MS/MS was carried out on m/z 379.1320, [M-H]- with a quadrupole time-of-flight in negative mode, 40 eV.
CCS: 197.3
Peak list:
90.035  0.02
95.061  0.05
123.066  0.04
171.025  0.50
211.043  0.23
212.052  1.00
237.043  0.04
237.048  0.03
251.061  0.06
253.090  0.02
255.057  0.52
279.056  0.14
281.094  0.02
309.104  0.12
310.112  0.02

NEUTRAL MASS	380.1397
FORMULA	C19H17FN6O2
SMILES	CCCC(NC(=O)c1ccc2noc(-c3ccc(F)cc3)c2c1)c1nnn[nH]1
NAME	3-(4-fluorophenyl)-N-[1-(1H-1,2,3,4-tetrazol-5-yl)butyl]-2,1-benzoxazole-5-carboxamide
